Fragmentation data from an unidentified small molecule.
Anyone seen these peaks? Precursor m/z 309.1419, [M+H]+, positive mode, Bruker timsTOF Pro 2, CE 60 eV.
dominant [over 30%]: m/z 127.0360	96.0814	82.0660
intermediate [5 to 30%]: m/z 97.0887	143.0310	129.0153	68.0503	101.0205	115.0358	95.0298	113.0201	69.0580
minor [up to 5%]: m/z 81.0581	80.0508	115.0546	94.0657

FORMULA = C16H18F2N2O2
SMILES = Cc1cc(CN2CCC(Oc3ccc(F)cc3F)CC2)no1
